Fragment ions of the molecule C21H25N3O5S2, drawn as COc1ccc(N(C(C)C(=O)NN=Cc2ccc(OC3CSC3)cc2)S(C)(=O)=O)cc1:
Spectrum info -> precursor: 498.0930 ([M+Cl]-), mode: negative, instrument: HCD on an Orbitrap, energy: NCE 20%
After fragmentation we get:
254.0494 (999), 462.1165 (687), 78.9859 (303), 384.1391 (154), 271.0764 (71), 190.0871 (64)
